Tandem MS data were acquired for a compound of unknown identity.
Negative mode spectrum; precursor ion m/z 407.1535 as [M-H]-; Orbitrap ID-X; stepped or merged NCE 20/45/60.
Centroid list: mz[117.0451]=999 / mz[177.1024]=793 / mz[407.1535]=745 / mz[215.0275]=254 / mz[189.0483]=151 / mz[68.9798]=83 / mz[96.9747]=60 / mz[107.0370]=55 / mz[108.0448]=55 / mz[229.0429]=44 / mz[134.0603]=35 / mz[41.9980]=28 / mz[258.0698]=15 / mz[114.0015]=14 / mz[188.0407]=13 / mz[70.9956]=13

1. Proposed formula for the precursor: C22H23N4O2S-
2. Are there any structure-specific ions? 41.9980 = cyanate
3. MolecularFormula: C22H24N4O2S
4. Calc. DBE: 13
5. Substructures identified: amide; methoxy; aniline nitrogen; benzene ring; piperazine; thiazole
6. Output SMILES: COc1ccccc1N1CCN(C(=O)Cc2csc(Nc3ccccc3)n2)CC1
